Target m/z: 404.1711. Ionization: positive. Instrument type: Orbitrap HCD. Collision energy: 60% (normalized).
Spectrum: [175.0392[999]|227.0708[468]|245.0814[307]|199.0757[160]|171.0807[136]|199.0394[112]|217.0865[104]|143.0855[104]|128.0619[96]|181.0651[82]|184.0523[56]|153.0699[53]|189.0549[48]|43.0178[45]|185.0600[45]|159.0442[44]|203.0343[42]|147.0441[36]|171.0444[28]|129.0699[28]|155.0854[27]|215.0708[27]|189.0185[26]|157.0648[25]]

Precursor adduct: [M+NH4]+. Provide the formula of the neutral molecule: C21H22O7. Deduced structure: CC=C(C)C(=O)OC1c2c(ccc3ccc(=O)oc23)OC(C)(C)C1OC(C)=O. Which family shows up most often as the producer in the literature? Apiaceae.
